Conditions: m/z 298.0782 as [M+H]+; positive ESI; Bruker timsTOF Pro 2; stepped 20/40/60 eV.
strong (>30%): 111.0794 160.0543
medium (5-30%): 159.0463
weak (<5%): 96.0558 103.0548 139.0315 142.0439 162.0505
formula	C13H16ClN3OS
fragments	160.0543 C5H10N3OS+; 159.0463 C5H9N3OS+; 142.0439 C5H8N3S+; 103.0548 C8H7+
groups	benzene ring, aryl chloride
smiles	c1(CS(=O)C(C)c2ccccc2Cl)nnc(C)n1C
